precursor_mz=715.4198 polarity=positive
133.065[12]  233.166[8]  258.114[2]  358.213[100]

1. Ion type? [2M+H]+
2. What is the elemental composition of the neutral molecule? C20H27N3O3
3. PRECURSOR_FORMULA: C40H55N6O6+
4. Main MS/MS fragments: 358.213 C20H28N3O3+; 233.166 C14H21N2O+; 133.065 C9H9O+
5. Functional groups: amide; lactam; benzene ring; piperidine
6. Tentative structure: CCc1ccc(C(=O)NC2CCCN(C(=O)C3CCCC(=O)N3)C2)cc1
7. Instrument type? Bruker timsTOF Pro 2
8. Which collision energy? 40 eV
9. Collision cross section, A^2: 268.6
